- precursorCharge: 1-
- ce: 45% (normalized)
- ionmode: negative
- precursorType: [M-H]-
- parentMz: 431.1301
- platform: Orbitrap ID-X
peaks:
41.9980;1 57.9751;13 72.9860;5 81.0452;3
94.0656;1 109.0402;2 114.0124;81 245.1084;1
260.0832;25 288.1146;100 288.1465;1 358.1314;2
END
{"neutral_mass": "432.1380", "precursor_ion": "C19H20FN6O3S-", "fragments": "260.0832 C16H10N3O-; 114.0124 C3H4N3S-; 81.0452 C4H5N2-", "formula": "C19H21FN6O3S", "rdbe": "12", "groups": "amide; imide; tertiary amine; urea; benzene ring; piperidine; aryl fluoride", "smiles": "Cc1nnc(NC(=O)CN2CCC3(CC2)NC(=O)N(Cc2ccc(F)cc2)C3=O)s1"}
